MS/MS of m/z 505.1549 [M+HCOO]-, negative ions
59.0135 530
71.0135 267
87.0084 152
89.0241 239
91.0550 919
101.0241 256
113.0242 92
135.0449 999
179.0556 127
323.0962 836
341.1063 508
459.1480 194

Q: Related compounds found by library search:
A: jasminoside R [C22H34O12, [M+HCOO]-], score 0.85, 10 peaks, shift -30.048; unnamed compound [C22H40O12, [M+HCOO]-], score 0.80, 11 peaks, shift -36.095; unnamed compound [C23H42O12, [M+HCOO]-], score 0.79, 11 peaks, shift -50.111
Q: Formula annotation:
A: C20H28O12
Q: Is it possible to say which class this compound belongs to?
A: Carbohydrates and carbohydrate conjugates
Q: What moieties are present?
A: ester; alcohol; glycoside; benzene ring
Q: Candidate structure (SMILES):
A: O=C(Cc1ccccc1)OCC1OC(OC2OC(CO)C(O)C(O)C2O)C(O)C(O)C1O
Q: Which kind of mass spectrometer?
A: Orbitrap ID-X
Q: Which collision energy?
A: merged NCE 20/30/60
